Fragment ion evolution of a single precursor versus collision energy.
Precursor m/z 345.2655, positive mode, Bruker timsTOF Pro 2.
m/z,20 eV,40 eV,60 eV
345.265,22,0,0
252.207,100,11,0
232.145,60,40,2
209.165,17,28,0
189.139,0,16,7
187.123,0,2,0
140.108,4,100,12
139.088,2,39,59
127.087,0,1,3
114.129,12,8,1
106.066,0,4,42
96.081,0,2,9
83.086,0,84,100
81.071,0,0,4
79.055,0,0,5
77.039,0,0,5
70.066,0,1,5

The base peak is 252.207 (C14H26N3O+) when the collision energy is low and 83.086 (C6H11+) when it is high.
1. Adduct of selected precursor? [M+H]+
2. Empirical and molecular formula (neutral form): C20H32N4O
3. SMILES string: CN(C(=O)NC1CCN(CCc2ccncc2)CC1)C1CCCCC1
